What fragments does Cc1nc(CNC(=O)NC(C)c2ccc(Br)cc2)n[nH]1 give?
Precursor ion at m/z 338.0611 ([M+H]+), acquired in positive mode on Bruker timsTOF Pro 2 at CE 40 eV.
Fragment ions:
peak 96.056 100 (C4H6N3+); peak 113.082 69 (C4H9N4+); peak 104.063 36 (C8H8+); peak 182.981 34 (C8H8Br+); peak 84.056 9 (C3H6N3+); peak 139.063 4 (C5H7N4O+); peak 103.055 4 (C8H7+); peak 114.067 3
